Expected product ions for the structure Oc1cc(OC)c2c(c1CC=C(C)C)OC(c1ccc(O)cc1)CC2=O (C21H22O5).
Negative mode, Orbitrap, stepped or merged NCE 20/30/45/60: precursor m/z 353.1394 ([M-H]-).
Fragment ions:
> 30 % at m/z 119.0498 [C8H7O-] 233.0822 [C13H13O4-] 353.1400 [C21H21O5-].
5–30 % at m/z 65.0027 133.0652 [C9H9O-] 175.0028.
≤ 5 % at m/z 157.0650 [C11H9O-] 165.0915 [C10H13O2-].
